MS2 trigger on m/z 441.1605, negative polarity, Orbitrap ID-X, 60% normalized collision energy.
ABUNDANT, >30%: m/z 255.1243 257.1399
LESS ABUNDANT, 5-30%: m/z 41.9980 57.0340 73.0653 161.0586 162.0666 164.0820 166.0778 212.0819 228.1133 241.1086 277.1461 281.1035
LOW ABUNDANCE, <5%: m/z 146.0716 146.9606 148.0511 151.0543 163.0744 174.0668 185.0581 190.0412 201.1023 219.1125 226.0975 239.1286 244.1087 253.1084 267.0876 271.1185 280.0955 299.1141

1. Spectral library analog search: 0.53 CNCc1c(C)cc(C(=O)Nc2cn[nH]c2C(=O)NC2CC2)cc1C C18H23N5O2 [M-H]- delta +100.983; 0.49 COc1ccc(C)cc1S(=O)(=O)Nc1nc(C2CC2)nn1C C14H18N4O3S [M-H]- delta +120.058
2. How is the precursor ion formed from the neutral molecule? [M-H]-
3. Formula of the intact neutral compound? C19H27FN4O5S
4. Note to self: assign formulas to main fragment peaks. 228.1133 C13H14N3O-; 166.0778 C8H9FN3-; 73.0653 C4H9O-; 57.0340 C3H5O-; 41.9980 CNO-
5. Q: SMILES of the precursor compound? CN1c2cc(F)c(NC(=O)C3CCCN(C(=O)OC(C)(C)C)C3)cc2N(C)S1(=O)=O
